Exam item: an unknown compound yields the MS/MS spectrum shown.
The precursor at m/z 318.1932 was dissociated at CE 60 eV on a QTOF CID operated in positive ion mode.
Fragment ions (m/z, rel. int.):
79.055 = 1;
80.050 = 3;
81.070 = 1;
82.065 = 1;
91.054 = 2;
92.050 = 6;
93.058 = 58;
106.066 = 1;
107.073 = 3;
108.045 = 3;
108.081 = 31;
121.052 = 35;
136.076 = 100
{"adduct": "[M+H]+", "precursor_ion": "C16H24N5O2+", "formula": "C16H23N5O2", "groups": "amide; alcohol", "smiles": "CCc1c(C(=O)NCC2CC(c3nnc[nH]3)CC2O)ccn1C"}
